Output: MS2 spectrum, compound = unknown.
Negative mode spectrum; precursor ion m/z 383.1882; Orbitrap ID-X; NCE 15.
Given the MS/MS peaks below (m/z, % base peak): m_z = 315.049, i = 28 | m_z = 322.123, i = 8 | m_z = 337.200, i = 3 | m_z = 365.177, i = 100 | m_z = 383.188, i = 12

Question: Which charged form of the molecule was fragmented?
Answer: [M-H]-
Question: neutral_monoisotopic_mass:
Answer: 384.1969
Question: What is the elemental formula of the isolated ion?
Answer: C19H24BN4O4-
Question: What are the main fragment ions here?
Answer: 365.177 C19H22BN4O3-
Question: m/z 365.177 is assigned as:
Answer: C19H22BN4O3-
Question: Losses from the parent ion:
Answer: H2O (water) to 365.177
Question: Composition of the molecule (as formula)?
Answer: C19H25BN4O4
Question: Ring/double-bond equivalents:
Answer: 10
Question: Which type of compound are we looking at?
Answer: Amino acids, peptides, and analogues
Question: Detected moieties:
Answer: amide; benzene ring
Question: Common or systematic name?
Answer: Bortezomib
Question: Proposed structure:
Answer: CC(C)CC(NC(=O)C(Cc1ccccc1)NC(=O)c1cnccn1)B(O)O
